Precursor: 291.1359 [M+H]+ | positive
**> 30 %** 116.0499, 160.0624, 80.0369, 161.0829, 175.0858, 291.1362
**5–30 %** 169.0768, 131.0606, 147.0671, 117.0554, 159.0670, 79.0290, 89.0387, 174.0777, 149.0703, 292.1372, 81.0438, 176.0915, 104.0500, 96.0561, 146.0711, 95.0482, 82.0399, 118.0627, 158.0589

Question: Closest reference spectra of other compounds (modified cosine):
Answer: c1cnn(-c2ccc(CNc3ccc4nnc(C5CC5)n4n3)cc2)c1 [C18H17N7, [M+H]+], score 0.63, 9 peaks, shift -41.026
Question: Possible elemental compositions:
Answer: C13H15FN6O (-1.8 ppm), C16H14N6 (+2.2 ppm), C15H19ClN4 (-4.1 ppm), C7H20ClFN6O3 (+5.8 ppm); 28 CHNOPSFCl formulas within 10 ppm
Question: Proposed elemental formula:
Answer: C16H14N6
Question: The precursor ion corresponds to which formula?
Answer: C16H15N6+
Question: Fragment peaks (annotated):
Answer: 161.0829 C8H9N4+, 160.0624 C7H6N5+, 116.0499 C8H6N+
Question: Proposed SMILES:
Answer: N#Cc1ccc(CNc2ccc3nnc(C4CC4)n3n2)cc1
Question: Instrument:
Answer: Bruker timsTOF Pro 2
Question: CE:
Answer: 40 eV
Question: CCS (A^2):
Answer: 175.2
